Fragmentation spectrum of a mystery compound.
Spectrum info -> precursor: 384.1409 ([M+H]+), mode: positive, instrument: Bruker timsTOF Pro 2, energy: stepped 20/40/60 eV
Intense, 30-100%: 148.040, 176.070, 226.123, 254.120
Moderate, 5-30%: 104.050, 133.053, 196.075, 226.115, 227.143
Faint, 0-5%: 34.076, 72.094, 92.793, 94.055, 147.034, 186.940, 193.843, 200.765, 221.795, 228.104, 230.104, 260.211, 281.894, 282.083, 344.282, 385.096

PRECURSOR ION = C22H20F2NO3+
FORMULA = C22H19F2NO3
SMILES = CCOc1ccccc1NC(=O)C(Oc1ccc(F)cc1F)c1ccccc1
